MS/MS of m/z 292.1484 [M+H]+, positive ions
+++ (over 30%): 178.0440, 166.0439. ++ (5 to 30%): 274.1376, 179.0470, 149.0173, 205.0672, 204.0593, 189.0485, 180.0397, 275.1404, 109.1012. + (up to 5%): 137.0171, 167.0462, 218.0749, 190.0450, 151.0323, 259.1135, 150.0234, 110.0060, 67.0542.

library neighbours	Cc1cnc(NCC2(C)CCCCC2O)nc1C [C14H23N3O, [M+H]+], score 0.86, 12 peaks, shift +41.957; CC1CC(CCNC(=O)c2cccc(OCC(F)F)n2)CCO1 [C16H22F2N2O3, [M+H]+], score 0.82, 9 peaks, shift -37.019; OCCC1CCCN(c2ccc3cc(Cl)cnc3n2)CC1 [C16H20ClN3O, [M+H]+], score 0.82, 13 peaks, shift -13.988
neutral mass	291.1405
formula	C15H21N3OS
rdbe	7
smiles	Cc1nc(NCC2(O)CCCC2(C)C)c2ccsc2n1
instrument	Bruker timsTOF Pro 2
collision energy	40 eV
ccs	171.3
